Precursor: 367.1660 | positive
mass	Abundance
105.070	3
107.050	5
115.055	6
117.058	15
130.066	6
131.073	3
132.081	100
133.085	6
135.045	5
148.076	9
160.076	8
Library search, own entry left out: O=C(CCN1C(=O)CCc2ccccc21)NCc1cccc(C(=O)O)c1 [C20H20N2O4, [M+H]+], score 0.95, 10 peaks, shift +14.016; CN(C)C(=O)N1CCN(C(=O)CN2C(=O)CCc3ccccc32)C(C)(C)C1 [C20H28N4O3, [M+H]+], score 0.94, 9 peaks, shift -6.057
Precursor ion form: [M+H]+
Q: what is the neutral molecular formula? C21H22N2O4
Which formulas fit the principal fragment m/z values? 160.076 C10H10NO+, 148.076 C9H10NO+, 135.045 C8H7O2+, 132.081 C9H10N+, 130.066 C9H8N+, 117.058 C8H7N+, 115.055 C9H7+, 107.050 C7H7O+
Structure, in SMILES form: CN(Cc1ccc(C(=O)O)cc1)C(=O)CCN1C(=O)CCc2ccccc21
Instrument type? Bruker timsTOF Pro 2
Collision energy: 60 eV
Collision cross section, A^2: 186.2
